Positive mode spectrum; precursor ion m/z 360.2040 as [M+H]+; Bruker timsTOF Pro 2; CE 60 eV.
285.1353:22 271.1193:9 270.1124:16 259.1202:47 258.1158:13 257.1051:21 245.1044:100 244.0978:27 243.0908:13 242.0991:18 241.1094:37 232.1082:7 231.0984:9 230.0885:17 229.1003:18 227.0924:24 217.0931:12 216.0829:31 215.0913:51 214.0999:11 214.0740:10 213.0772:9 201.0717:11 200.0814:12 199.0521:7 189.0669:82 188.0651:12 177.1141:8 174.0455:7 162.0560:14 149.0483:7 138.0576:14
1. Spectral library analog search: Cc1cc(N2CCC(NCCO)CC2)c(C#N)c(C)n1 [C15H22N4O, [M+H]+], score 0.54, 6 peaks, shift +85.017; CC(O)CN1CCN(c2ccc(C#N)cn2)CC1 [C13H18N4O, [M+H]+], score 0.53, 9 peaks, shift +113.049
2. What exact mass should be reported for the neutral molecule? 359.1957
3. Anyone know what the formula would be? C18H25N5O3
4. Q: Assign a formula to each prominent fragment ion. 259.1202 C13H15N4O2+, 245.1044 C12H13N4O2+, 241.1094 C13H13N4O+
5. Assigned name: 2-(4-{6-[(2,4-dimethoxyphenyl)amino]pyrimidin-4-yl}piperazin-1-yl)ethan-1-ol
6. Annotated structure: COc1ccc(Nc2cc(N3CCN(CCO)CC3)ncn2)c(OC)c1
